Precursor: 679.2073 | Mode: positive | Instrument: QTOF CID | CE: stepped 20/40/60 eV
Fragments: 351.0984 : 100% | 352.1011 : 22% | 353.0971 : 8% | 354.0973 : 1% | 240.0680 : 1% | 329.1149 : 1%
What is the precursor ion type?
[2M+Na]+
Molecular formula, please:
C14H20N2O5S
Translate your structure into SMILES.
CCN(CC)S(=O)(=O)c1ccc(C(=O)NCC(=O)OC)cc1
